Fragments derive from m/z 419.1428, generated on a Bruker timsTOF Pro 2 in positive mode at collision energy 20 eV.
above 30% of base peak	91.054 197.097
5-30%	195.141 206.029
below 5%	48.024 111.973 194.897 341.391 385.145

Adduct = [M+H]+
Precursor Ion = C24H23N2O3S+
Formula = C24H22N2O3S
Rdbe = 15
Groups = amide; lactam; thioether; benzene ring
Smiles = C1(=O)CSc2ccccc2N1CC(=O)NCc1ccc(OCc2ccccc2)cc1
